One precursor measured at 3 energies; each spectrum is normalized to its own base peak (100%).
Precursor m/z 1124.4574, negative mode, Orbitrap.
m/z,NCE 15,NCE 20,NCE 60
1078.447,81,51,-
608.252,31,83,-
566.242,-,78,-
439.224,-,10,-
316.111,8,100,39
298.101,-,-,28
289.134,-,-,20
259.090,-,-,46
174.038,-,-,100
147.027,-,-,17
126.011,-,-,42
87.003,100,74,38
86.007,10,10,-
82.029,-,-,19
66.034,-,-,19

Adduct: [M+HCOO]-
Formula: C57H70ClN7O10S
Name: MZP-55
Smiles: CC(=O)N1c2ccc(-c3ccc(C(=O)NCCOCCOCCOCCOCC(=O)NC(C(=O)N4CC(O)CC4C(=O)NCc4ccc(-c5scnc5C)cc4)C(C)(C)C)cc3)cc2C(Nc2ccc(Cl)cc2)CC1C
